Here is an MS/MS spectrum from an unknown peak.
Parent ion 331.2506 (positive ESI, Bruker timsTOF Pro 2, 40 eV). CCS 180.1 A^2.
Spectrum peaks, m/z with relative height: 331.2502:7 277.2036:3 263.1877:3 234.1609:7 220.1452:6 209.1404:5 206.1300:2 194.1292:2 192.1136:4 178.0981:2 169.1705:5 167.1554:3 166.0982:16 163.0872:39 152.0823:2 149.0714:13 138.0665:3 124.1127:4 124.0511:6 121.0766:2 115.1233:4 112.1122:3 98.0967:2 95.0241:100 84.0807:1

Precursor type [M+H]+; M(neutral) = 331.2506 - 1.0073 = 330.2433 Da.
A 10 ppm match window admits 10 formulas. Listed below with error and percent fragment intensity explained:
C16H31FN4O2 +0.7 ppm, 9%
C17H35N2O2P -0.9 ppm, 9%
C19H30N4O +4.1 ppm, 100%
C12H27FN10 +8.8 ppm, 10%
Discriminating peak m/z 166.0982: C19H30N4O explains as C8H12N3O+; C12H27FN10 has no candidate.
C19H30N4O is favoured by the fragmentation data (+4.1 ppm; RDBE 7).
Breaking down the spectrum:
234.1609 C13H20N3O+, loss of C6H11N
166.0982 C8H12N3O+, loss of C11H19N
163.0872 C9H11N2O+, loss of C10H20N2
149.0714 C8H9N2O+, loss of C11H22N2
95.0241 C4H3N2O+, loss of C15H28N2
Formula C19H30N4O - structure CC1CN(C(=O)c2ccnn2C2CCCC2)CCN(C2CCC2)C1.
